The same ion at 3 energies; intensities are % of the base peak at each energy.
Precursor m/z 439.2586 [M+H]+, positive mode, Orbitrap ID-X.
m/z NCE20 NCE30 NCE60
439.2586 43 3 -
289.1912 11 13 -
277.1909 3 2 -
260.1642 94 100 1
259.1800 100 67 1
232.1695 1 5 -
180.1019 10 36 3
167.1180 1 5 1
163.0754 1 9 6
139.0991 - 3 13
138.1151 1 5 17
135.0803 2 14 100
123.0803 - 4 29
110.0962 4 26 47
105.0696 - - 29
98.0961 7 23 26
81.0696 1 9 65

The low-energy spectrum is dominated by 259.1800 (C16H23N2O+), the high-energy spectrum by 135.0803 (C9H11O+).
- Formula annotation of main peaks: 289.1912 C17H25N2O2+; 260.1642 C16H22NO2+; 259.1800 C16H23N2O+; 180.1019 C10H14NO2+; 139.0991 C8H13NO+; 138.1151 C8H14N2+; 135.0803 C9H11O+; 123.0803 C8H11O+
- Neutral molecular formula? C26H34N2O4
- Structure, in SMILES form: O(CC(=O)NC1CCCCC1NC(=O)COc1cc(C)ccc1C)c1cc(C)ccc1C
